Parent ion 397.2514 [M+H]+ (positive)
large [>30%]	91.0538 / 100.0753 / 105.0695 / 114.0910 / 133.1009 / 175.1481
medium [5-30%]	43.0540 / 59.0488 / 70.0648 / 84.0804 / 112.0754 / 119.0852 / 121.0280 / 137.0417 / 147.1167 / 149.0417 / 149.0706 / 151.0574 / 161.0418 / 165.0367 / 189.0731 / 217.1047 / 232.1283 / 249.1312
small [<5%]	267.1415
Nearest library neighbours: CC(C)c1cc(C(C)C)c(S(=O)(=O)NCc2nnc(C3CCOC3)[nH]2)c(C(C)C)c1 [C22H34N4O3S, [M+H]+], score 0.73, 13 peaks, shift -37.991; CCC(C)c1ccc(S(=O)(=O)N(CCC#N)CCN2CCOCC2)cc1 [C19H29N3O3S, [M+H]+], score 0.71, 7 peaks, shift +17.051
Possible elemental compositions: C21H36N2O3S (-1.4 ppm), C29H32O (-3.0 ppm), C14H36N8OS2 (-3.1 ppm), C21H33FN2O4 (+4.3 ppm); 25 CHNOPSFCl formulas within 5 ppm
Best-fit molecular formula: C21H36N2O3S
What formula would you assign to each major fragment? 114.0910 C6H12NO+, 100.0753 C5H10NO+, 91.0538 C7H7+
Detected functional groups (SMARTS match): tertiary amine, sulfonamide, benzene ring, morpholine
What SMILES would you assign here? C(CNS(=O)(=O)c1c(C(C)C)cc(C(C)C)cc1C(C)C)N1CCOCC1
Which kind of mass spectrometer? Orbitrap ID-X
Collision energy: NCE 60
